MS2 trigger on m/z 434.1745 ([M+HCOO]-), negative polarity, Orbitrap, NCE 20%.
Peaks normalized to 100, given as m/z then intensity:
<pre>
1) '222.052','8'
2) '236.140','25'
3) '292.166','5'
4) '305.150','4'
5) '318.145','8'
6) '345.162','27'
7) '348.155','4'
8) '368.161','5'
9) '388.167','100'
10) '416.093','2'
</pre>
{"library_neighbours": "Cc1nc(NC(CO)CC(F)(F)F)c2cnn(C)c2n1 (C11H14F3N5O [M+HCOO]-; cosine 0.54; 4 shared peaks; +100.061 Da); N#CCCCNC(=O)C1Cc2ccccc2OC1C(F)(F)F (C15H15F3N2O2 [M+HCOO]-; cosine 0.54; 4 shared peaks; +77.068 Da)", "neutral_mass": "389.1762", "candidate_formulas": "C17H25F2N3O5 (+0.2 ppm), C18H21F2N7O (-3.3 ppm), C17H29Cl2N5O (+3.5 ppm), C13H27N9OS2 (-4.4 ppm), C12H28FN5O6S (+4.8 ppm); 47 CHNOPSFCl formulas within 5 ppm", "formula": "C17H25F2N3O5", "fragments": "388.167 C17H24F2N3O5-; 368.161 C17H23FN3O5-; 345.162 C16H23F2N2O4-; 318.145 C16H20N3O4-; 305.150 C16H21N2O4-; 292.166 C15H22N3O3-; 236.140 C12H18N3O2-; 222.052 C9H8N3O4-", "smiles": "CCCC(CCC)C(=O)Nc1ccn(C2OC(CO)C(O)C2(F)F)c(=O)n1"}
